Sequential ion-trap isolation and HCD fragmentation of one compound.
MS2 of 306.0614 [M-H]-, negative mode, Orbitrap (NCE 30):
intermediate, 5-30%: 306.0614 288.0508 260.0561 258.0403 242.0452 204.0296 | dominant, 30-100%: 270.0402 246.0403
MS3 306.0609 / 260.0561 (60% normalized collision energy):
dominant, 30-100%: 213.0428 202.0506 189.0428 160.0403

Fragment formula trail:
C14H12NO7-, minus CH2O2 gives C13H10NO5-
Based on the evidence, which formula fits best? C14H13NO7
Compound: Narciclasine
Structure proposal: O=C1NC2C(=CC(O)C(O)C2O)c2cc3c(c(O)c21)OCO3
Which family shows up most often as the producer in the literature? Amaryllidaceae
